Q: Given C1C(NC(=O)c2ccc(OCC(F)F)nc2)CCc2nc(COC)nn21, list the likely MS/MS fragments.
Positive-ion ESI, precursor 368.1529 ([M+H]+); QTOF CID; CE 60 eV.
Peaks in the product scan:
267.095 3
186.037 26 C8H6F2NO2+
172.058 6
158.042 5 C7H6F2NO+
134.072 100
122.024 5
118.047 3
107.062 3
93.045 2 C5H5N2+
80.050 4
78.034 2 C5H4N+
77.039 4
Collision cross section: 193.1
